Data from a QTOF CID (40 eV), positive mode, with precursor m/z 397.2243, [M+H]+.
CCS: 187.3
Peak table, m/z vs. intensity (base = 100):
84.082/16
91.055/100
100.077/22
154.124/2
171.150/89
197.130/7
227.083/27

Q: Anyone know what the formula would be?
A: C22H28N4O3
Q: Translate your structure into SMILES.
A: O=C(Nc1cccn(Cc2ccccc2)c1=O)N1CCC(CN2CCOCC2)C1
